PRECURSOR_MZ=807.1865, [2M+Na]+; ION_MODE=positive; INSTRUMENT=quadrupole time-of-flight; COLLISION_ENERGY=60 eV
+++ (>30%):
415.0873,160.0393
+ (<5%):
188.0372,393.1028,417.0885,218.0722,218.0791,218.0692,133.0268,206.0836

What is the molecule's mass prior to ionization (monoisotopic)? 392.0984. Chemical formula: C19H15F3N2O4. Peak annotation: 160.0393 C9H6NO2+. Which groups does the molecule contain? amide; imide; methoxy; benzene ring; trifluoromethyl. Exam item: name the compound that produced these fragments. 2-(1,3-dioxo-2,3-dihydro-1H-isoindol-2-yl)-N-(2-methoxyphenyl)-N-(2,2,2-trifluoroethyl)acetamide. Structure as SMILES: COc1ccccc1N(CC(F)(F)F)C(=O)CN1C(=O)c2ccccc2C1=O.
